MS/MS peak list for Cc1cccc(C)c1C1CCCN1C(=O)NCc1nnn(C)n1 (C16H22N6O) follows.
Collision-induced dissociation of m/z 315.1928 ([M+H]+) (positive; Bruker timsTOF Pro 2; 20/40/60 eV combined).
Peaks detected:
m/z 114.078:100; 70.065:55; 133.065:32; 159.118:27; 119.086:22; 129.070:19; 105.070:16; 144.094:15.
Collision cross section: 171.5
